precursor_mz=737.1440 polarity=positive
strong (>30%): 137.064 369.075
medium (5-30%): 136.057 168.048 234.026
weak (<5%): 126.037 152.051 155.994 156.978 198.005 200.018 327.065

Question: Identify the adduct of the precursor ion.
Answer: [2M+H]+
Question: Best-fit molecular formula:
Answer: C16H17FN2O3S2
Question: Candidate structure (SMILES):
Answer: CC(=O)NCCc1ccc(S(=O)(=O)N2CCc3cc(F)ccc32)s1
Question: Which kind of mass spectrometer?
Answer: Bruker timsTOF Pro 2
Question: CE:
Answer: 20/40/60 eV combined
Question: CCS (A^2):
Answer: 248.2
